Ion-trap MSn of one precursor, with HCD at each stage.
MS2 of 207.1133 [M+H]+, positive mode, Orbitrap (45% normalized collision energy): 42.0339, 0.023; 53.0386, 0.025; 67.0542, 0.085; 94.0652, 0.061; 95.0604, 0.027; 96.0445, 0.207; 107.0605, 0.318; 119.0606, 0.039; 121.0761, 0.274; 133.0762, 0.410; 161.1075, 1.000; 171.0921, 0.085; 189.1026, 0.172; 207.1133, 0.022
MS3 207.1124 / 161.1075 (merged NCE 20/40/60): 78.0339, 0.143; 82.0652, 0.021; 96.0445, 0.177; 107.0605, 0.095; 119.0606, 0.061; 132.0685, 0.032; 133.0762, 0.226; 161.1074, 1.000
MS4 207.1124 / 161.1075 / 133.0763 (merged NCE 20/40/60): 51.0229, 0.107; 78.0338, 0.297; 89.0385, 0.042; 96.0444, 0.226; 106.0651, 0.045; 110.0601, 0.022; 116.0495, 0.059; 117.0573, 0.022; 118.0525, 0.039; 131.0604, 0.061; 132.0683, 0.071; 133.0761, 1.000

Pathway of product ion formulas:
C11H15N2O2+, minus CH2O2 gives C10H13N2+, minus C2H4 gives C8H9N2+
Q: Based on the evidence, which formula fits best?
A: C11H14N2O2
Q: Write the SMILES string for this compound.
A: O=C(O)C1CCCN(c2ccccn2)C1
